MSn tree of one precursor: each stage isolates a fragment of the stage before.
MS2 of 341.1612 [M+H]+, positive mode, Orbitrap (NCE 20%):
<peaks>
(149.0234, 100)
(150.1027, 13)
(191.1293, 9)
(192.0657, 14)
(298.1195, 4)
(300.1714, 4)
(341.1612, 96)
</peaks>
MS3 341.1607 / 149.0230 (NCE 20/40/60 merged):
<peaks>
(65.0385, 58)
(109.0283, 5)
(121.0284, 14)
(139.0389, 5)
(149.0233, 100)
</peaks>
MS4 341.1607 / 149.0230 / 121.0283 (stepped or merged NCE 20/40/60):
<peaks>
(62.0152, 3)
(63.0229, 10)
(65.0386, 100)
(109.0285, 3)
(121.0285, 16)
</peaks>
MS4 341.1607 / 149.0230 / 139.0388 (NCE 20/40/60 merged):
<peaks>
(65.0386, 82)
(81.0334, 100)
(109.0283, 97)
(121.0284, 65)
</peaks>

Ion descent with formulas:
C18H21N4O3+, minus C10H16N4 gives C8H5O3+, minus CO gives C7H5O2+
FORMULA: C18H20N4O3
SMILES: Cc1cnc(CN2CCN(C(=O)c3ccc4c(c3)OCO4)CC2)nc1
